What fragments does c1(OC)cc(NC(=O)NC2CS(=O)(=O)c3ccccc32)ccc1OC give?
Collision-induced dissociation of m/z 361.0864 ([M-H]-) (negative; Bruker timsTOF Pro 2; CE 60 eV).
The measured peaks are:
122.025 999
144.045 220
77.040 74
144.049 52
137.048 33
63.963 23
